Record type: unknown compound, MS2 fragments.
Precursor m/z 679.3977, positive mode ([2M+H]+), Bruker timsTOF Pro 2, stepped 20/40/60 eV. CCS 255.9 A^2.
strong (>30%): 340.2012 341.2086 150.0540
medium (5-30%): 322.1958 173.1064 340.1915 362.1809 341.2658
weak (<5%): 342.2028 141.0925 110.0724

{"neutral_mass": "339.1947", "formula": "C20H25N3O2", "smiles": "C(C)C1CN(c2ccccc2)CCN1C(=O)c1ncc(C)cc1OC", "name": "2-ethyl-1-(3-methoxy-5-methylpyridine-2-carbonyl)-4-phenylpiperazine"}
